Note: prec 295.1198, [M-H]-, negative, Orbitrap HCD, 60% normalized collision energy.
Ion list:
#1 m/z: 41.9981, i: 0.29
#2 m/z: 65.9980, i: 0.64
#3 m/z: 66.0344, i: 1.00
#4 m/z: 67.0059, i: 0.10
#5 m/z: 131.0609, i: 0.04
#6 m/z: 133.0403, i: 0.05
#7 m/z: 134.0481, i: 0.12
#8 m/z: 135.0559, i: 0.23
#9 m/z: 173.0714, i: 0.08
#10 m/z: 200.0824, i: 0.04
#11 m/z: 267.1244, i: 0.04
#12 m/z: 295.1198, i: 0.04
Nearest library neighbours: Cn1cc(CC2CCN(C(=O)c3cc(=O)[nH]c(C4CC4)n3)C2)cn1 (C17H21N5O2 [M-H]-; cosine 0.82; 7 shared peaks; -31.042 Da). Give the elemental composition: C16H16N4O2. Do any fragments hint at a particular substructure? 41.9981 = cyanate. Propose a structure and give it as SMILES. O=C(c1cc(=O)[nH]c(C2CC2)n1)N1CCCc2ncccc21.
